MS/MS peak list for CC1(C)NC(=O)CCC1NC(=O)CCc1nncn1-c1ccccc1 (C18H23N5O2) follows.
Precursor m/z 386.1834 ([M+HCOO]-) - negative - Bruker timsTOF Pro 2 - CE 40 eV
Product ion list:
Peak;peak_mz;height
1;81.0332;12
2;94.0408;4
3;117.0456;19
4;122.0357;8
5;170.0726;5
6;172.0881;100
7;195.1126;5
8;198.0684;17
9;340.1772;28
Collision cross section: 193.7
